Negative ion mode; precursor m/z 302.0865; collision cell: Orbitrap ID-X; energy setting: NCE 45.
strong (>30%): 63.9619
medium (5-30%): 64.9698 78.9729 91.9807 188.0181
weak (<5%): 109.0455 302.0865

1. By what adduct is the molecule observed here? [M-H]-
2. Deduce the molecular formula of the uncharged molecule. C13H18FNO4S
3. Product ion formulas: 188.0181 C10H6NOS-, 109.0455 C7H6F-, 91.9807 CH2NO2S-, 78.9729 HNO2S-, 64.9698 HO2S-, 63.9619 O2S-
4. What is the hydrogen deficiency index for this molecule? 5
5. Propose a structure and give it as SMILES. O=S(=O)(Cc1cccc(F)c1)NCC1(O)CCOCC1
